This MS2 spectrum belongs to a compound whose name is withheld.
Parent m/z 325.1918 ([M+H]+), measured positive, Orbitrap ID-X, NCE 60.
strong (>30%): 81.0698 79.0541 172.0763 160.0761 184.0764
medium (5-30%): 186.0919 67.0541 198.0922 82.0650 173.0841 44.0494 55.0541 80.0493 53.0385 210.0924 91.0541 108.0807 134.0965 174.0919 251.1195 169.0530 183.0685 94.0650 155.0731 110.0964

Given [M+H]+, one obtains M = 325.1918 - 1.0073 = 324.1845 Da.
For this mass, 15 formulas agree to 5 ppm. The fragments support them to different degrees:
C11H26FN6O2P +2.0 ppm, 84%
C20H24N2O2 +2.3 ppm, 100%
C10H22F2N8O2 +3.5 ppm, 84%
C15H25ClN6 +4.9 ppm, 99%
Of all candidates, C20H24N2O2 explains the product ions best (+2.3 ppm, RDBE 10).
Breaking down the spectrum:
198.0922 C13H12NO+, loss of C7H13NO
186.0919 C12H12NO+, loss of C8H13NO
184.0764 C12H10NO+, loss of C8H15NO
172.0763 C11H10NO+, loss of C9H15NO
160.0761 C10H10NO+, loss of C10H15NO
82.0650 C5H8N+, loss of C15H17NO2
81.0698 C6H9+, loss of C14H16N2O2
79.0541 C6H7+, loss of C14H18N2O2
67.0541 C5H7+, loss of C15H18N2O2
Compound: C=CC1CN2CCC1CC2C(O)c1ccnc2ccc(OC)cc12; Formula: C20H24N2O2
Which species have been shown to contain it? Cinchona calisaya, Cinchona pubescens, Cinchona officinalis and 2 more
